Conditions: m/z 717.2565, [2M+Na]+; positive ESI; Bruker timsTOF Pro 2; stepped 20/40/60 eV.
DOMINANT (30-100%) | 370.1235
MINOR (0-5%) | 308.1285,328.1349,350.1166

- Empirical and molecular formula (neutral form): C19H19F2NO3
- Any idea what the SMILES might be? O=C(c1cc2ccccc2cc1OC(F)F)N1CCOC2(CCC2)C1
- Known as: 8-[3-(difluoromethoxy)naphthalene-2-carbonyl]-5-oxa-8-azaspiro[3.5]nonane
